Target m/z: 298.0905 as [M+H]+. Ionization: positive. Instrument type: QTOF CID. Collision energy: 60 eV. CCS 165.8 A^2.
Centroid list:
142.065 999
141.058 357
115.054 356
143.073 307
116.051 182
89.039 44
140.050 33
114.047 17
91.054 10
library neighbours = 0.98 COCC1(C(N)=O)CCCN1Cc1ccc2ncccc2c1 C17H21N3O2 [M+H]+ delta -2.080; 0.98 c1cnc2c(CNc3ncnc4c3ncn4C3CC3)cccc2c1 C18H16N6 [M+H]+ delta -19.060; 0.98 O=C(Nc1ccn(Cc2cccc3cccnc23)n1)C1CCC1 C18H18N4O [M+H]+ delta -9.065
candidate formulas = C8H17FN5O2PS (+2.6 ppm), C17H15NO2S (+2.9 ppm), C11H15ClF3N3O (-7.9 ppm); 37 CHNOPSFCl formulas within 10 ppm
formula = C17H15NO2S
fragments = 143.073 C10H9N+, 142.065 C10H8N+, 141.058 C10H7N+, 140.050 C10H6N+, 89.039 C7H5+
name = 8-[(4-methylbenzenesulfonyl)methyl]quinoline
smiles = n1cccc2cccc(CS(=O)(=O)c3ccc(C)cc3)c12
